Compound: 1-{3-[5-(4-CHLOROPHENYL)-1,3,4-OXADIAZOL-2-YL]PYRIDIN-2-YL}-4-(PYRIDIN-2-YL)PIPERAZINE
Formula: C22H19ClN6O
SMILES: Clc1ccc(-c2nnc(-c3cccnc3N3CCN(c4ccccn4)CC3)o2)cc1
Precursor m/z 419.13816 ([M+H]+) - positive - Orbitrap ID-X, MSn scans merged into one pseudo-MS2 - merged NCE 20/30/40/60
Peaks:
| Peak m/z | I | label |
| ---: | ---: | ---: |
| 51.02287 | 0.05 | C4H3+ |
| 78.03368 | 0.12 | C5H4N+ |
| 93.04461 | 0.05 | C5H5N2+ |
| 96.04425 | 0.09 |  |
| 120.05551 | 0.55 | C6H6N3+ |
| 121.07588 | 0.35 | C7H9N2+ |
| 134.07114 | 0.21 | C7H8N3+ |
| 136.05047 | 0.11 |  |
| 147.09149 | 0.07 | C9H11N2+ |
| 162.06607 | 0.55 |  |
| 299.06940 | 1.00 | C15H12ClN4O+ |
| 419.13774 | 0.37 | C22H20ClN6O+ |
